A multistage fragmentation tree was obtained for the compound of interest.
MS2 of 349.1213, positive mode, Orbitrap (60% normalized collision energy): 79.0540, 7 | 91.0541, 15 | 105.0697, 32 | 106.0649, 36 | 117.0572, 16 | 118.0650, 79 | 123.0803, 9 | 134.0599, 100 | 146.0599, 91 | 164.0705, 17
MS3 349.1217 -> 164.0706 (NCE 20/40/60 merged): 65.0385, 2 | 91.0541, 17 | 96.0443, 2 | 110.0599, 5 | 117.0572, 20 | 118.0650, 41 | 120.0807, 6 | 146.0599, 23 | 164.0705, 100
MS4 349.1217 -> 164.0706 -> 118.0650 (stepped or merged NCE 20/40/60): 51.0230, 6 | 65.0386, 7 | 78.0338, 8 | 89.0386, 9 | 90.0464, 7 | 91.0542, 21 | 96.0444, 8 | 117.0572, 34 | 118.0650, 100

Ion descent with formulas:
C17H21N2O4S+ -(C8H11NO2S)-> C9H10NO2+ -(CH2O2)-> C8H8N+
adduct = [M+H]+
formula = C17H20N2O4S
smiles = Cc1ccc(C)c(S(=O)(=O)NCC(Cc2ccccn2)C(=O)O)c1
